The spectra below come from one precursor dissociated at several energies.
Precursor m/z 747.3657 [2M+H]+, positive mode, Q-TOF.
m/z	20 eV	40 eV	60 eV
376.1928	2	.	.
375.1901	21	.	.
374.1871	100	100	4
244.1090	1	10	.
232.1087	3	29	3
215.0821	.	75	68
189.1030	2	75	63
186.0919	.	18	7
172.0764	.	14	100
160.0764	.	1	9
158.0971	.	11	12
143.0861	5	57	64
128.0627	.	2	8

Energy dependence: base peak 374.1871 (C23H24N3O2+) at low CE -> 172.0764 (C11H10NO+) at high CE.
Give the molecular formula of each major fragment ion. 374.1871 C23H24N3O2+; 244.1090 C13H14N3O2+; 232.1087 C12H14N3O2+; 215.0821 C12H11N2O2+; 189.1030 C11H13N2O+; 186.0919 C12H12NO+; 172.0764 C11H10NO+; 158.0971 C11H12N+. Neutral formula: C23H23N3O2. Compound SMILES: O=C(NCC1C2Cc3ccccc3C12)N1CCC2(C1)C(=O)Nc1ccccc12.
